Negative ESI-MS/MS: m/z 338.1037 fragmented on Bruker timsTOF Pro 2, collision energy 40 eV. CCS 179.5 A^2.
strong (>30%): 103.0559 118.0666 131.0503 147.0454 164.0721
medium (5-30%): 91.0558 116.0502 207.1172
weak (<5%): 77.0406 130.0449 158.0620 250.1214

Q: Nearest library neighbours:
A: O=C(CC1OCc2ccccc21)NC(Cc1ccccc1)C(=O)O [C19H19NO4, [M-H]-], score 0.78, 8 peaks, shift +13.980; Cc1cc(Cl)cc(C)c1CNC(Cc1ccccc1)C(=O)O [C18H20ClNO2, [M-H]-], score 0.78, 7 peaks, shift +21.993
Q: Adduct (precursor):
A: [M-H]-
Q: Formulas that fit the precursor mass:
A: C10H19F2N7S2 (-0.5 ppm), C19H17NO5 (+0.9 ppm), C14H15F2N5O3 (-9.8 ppm); 70 CHNOPSFCl formulas within 10 ppm
Q: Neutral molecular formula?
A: C19H17NO5
Q: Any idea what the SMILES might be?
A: O=C(CC1OC(=O)c2ccccc21)NC(Cc1ccccc1)C(=O)O
